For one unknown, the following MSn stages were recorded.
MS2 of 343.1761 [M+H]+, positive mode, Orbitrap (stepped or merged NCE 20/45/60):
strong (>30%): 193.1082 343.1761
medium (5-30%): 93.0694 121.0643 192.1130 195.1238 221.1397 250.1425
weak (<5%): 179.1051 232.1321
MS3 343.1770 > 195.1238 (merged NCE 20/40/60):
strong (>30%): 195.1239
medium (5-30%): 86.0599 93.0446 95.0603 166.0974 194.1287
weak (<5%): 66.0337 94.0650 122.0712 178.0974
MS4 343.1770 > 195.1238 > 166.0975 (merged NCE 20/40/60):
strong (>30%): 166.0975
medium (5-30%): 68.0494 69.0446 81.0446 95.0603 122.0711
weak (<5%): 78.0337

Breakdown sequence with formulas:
C18H23N4O3+ -(C9H8O2)-> C9H15N4O+ -(CH3N)-> C8H12N3O+
Question: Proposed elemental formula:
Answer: C18H22N4O3
Question: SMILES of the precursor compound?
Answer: O=C(NCc1nccc(N2CCOCC2)n1)C(C)Oc1ccccc1
